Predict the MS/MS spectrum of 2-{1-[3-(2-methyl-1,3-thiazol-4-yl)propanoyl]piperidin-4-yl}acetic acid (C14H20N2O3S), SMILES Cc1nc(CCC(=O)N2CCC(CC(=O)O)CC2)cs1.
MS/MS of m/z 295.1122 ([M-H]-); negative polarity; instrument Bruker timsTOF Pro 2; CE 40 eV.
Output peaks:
73.011 11, 82.996 37 C4H3S-, 118.030 16, 124.022 32 C6H6NS-, 126.039 100 C6H8NS-, 142.088 86 C7H12NO2-, 152.019 20 C7H6NOS-, 210.097 34 C11H16NOS-
Ion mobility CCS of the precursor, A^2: 169.9
